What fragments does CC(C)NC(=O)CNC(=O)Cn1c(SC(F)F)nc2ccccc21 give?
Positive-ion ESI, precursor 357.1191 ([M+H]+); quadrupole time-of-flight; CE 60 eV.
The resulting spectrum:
| m/z | rel. int. | ion |
|---|---|---|
| 163.033 | 100 | C8H7N2S+ |
| 119.061 | 46 | C7H7N2+ |
| 118.053 | 15 | C7H6N2+ |
| 162.025 | 13 | C8H6N2S+ |
| 131.061 | 10 | C8H7N2+ |
| 165.031 | 6 |  |
| 158.072 | 6 |  |
| 129.045 | 6 | C8H5N2+ |
| 190.020 | 5 |  |
| 71.990 | 5 |  |
| 191.027 | 4 | C9H7N2OS+ |
| 151.033 | 3 | C7H7N2S+ |
| 104.050 | 2 |  |
| 115.051 | 2 | C4H7N2O2+ |
| 92.050 | 2 |  |
CCS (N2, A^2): 183.9
